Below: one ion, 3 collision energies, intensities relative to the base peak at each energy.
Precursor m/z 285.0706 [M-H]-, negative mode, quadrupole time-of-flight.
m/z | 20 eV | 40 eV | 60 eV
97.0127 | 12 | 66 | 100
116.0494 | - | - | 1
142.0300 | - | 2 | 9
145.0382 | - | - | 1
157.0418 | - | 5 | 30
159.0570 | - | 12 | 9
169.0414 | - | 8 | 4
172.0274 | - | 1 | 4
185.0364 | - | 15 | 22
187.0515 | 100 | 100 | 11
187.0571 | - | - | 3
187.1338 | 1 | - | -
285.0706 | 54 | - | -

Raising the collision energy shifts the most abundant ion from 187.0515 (C10H7N2O2-) to 97.0127 (C5H5S-).
{"fragments": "187.0515 C10H7N2O2-, 159.0570 C9H7N2O-, 157.0418 C9H5N2O-, 97.0127 C5H5S-", "formula": "C15H14N2O2S", "smiles": "Cc1ccc(C(=O)Nc2ccc3c(c2)CCC(=O)N3)s1"}
